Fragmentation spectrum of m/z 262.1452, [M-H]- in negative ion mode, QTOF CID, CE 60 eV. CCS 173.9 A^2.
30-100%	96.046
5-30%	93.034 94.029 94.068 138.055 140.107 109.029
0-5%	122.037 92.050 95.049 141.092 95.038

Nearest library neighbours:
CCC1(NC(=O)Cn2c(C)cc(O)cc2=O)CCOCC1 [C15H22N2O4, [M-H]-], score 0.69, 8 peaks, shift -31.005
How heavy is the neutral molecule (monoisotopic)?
263.1521
Formula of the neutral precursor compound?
C15H21NO3
Peak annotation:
140.107 C8H14NO-, 138.055 C7H8NO2-, 109.029 C6H5O2-, 96.046 C5H6NO-, 93.034 C6H5O-
How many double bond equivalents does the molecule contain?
6
Structure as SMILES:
O=C(CC1CCCCC1)NCc1cc(O)cc(O)c1
So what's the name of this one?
2-cyclohexyl-N-[(3,5-dihydroxyphenyl)methyl]acetamide
